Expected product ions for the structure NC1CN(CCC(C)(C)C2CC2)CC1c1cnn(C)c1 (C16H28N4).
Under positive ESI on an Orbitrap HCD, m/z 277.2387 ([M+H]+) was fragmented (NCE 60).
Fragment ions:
41.0384 [10]
42.0337 [7]
44.0493 [10]
55.0540 [100]
56.0492 [5]
68.0492 [7]
69.0696 [32]
70.0648 [10]
71.0601 [7]
80.0492 [6]
83.0852 [9]
84.0805 [6]
92.0492 [4]
94.0649 [6]
95.0601 [35]
107.0601 [4]
109.0758 [10]
121.0759 [13]
133.0759 [9]
150.1025 [12]
